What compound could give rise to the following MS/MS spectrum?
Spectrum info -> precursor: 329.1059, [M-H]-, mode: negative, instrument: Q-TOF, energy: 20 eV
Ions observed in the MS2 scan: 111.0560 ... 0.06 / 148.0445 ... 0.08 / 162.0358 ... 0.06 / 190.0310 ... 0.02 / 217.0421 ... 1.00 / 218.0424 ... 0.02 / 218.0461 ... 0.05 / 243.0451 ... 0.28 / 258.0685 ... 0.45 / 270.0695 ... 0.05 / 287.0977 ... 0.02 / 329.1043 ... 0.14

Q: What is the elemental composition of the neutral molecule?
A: C16H15FN4O3
Q: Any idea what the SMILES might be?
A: CC(=O)NCCc1noc(Cc2coc(-c3ccc(F)cc3)n2)n1
